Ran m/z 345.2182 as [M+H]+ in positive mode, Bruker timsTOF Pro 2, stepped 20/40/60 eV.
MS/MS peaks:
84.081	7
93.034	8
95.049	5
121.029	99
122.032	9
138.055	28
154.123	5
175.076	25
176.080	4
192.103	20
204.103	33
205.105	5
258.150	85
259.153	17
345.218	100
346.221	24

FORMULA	C20H28N2O3
SMILES	O=C(NC1CCCC1N1CCC(O)C1)c1ccc(OC2CCC2)cc1
NAME	4-cyclobutoxy-N-[(1R,2S)-2-(3-hydroxypyrrolidin-1-yl)cyclopentyl]benzamide
